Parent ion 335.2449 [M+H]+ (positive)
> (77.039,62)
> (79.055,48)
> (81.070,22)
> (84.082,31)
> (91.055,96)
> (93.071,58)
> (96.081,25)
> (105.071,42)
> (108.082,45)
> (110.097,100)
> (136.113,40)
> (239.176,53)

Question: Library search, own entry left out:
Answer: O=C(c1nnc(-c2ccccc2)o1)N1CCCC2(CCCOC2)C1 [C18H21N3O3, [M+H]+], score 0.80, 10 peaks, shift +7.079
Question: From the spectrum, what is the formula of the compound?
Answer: C18H30N4O2
Question: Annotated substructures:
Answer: amide; tertiary amine; piperidine; pyrazole
Question: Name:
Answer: (2R,3R)-2-({1-[2-(3,5-dimethyl-1H-pyrazol-1-yl)ethyl]piperidin-4-yl}methyl)oxolane-3-carboxamide
Question: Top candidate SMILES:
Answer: c1(C)cc(C)nn1CCN1CCC(CC2OCCC2C(N)=O)CC1
Question: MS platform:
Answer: Bruker timsTOF Pro 2
Question: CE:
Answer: 60 eV
Question: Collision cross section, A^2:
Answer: 185.2
